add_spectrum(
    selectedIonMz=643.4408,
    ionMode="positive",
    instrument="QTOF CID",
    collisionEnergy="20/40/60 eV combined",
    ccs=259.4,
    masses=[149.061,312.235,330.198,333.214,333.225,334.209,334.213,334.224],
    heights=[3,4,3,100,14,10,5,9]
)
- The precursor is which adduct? [2M+Na]+
- Anyone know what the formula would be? C17H30N2O3
- Report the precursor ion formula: C34H60N4NaO6+
- Which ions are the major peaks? 333.214 C17H30N2NaO3+
- Functional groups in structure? carboxylic acid, amide, tertiary amine, piperidine
- Proposed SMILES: C1CC(C(=O)NC2CCCCC2)CN(CCCCC(=O)O)C1
- Name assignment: 5-[3-(cyclohexylcarbamoyl)piperidin-1-yl]pentanoic acid
